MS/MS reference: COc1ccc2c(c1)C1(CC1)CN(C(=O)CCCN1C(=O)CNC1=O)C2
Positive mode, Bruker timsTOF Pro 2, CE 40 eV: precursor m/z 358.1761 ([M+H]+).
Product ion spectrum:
Peak m/z;height
190.1233;999
141.0667;689
173.0968;591
158.0734;465
188.1077;294
126.0557;256
113.0348;165
160.0766;138
CCS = 188.6
